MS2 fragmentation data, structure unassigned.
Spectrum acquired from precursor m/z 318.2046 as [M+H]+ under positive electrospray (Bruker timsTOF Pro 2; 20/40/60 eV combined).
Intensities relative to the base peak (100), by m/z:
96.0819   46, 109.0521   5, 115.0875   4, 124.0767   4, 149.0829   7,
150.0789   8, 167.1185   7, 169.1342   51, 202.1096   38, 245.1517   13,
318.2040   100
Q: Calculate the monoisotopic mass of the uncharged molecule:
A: 317.1964
Q: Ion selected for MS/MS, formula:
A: C15H24N7O+
Q: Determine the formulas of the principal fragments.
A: 245.1517 C12H17N6+; 202.1096 C10H12N5+; 169.1342 C9H17N2O+; 167.1185 C9H15N2O+; 150.0789 C6H8N5+; 124.0767 C7H10NO+; 115.0875 C5H11N2O+; 96.0819 C6H10N+
Q: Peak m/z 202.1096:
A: C10H12N5+
Q: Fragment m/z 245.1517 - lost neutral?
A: C3H7NO
Q: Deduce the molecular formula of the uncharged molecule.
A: C15H23N7O
Q: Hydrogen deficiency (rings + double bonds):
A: 8
Q: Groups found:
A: amide, tertiary amine, aniline nitrogen, piperidine, pyrimidine
Q: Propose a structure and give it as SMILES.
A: Cc1cc(NC2CCN(CC(=O)N(C)C)CC2)n2ncnc2n1
